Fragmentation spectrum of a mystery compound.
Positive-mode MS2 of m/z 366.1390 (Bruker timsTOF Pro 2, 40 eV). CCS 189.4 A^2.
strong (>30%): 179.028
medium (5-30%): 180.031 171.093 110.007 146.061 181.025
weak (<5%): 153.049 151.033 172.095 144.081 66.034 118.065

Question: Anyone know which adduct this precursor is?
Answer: [M+H]+
Question: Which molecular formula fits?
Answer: C19H19N5OS
Question: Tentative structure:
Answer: c1c(C(=O)NCc2ccccc2Cn2cccn2)sc2c1c(C)nn2C
